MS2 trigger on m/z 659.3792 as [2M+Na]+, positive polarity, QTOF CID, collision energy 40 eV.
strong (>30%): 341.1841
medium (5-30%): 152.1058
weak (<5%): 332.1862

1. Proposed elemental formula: C18H26N2O3
2. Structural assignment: O=C(NCc1cccc2c1CCOC2)N1CCCCC1CCO
